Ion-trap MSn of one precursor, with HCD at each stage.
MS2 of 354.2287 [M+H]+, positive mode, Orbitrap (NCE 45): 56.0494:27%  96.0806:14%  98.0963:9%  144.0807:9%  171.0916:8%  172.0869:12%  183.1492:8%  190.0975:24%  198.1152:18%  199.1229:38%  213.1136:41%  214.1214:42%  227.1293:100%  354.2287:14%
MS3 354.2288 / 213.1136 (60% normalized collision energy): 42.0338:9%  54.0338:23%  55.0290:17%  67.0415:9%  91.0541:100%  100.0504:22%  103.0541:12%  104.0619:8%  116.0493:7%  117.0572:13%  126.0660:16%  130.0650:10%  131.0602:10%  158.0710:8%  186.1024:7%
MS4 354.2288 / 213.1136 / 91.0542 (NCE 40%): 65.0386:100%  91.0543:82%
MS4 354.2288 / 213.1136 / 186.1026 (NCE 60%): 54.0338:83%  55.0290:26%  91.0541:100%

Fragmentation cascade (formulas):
C20H28N5O+, minus C8H15NO gives C12H13N4+, minus C5H6N4 gives C7H7+
C20H28N5O+, minus C8H15NO gives C12H13N4+, minus CHN gives C11H12N3+
Question: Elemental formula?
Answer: C20H27N5O
Question: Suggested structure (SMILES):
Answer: CC1CCCCN1C(=O)CN1CCn2c(Cc3ccccc3)nnc2C1
